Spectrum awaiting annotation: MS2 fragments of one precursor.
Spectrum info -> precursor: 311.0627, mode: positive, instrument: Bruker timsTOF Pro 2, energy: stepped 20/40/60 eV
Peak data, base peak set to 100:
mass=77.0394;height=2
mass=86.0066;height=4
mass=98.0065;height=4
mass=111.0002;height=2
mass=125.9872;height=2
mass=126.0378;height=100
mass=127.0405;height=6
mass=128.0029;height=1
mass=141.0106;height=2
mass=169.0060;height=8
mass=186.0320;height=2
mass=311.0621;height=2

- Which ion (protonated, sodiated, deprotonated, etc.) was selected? [M+H]+
- Top-ranked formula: C14H15ClN2O2S
- Tentative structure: COc1cc(C(=O)NC(C)(C)c2nccs2)ccc1Cl
